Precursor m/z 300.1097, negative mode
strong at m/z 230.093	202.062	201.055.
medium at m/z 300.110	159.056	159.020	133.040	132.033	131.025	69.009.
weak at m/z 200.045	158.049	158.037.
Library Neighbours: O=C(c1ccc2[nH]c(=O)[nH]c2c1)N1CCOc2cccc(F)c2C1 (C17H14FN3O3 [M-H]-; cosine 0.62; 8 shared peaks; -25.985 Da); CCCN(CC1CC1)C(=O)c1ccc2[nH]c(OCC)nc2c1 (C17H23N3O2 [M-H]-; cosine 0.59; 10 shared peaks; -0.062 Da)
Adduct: [M-H]-
Candidate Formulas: C10H19F3N3O2P (+0.9 ppm), C14H15N5O3 (-1.7 ppm), C13H23Cl2F2N (-1.9 ppm), C10H19N7S2 (+8.8 ppm); 31 CHNOPSFCl formulas within 10 ppm
Formula: C14H15N5O3
Smiles: CCOc1nc2cc(C(=O)NC(C)c3ncon3)ccc2[nH]1
Instrument: Bruker timsTOF Pro 2
Collision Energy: 20/40/60 eV combined
Ccs: 189.3
